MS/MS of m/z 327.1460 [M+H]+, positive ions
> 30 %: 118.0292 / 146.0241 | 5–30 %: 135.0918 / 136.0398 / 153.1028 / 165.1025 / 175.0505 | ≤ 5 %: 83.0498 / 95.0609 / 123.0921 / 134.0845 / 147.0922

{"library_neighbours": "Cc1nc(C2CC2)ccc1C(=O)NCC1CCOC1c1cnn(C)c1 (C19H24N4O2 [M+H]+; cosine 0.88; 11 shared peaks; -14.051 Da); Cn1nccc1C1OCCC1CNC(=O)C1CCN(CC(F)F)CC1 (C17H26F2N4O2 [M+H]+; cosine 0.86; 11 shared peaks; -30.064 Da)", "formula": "C17H18N4O3", "rdbe": "11", "smiles": "O1CCC(CNC(=O)c2nccc3occc23)C1c1ccnn1C", "instrument": "Bruker timsTOF Pro 2", "collision_energy": "40 eV", "ccs": "173.5"}
